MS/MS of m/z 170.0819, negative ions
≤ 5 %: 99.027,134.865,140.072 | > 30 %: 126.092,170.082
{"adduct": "[M-H]-", "candidate_formulas": "C8H13NO3 (-2.1 ppm)", "formula": "C8H13NO3", "precursor_ion": "C8H12NO3-", "smiles": "CN1CC(C)(C(=O)O)CCC1=O", "instrument": "Orbitrap ID-X", "collision_energy": "30% (normalized)"}
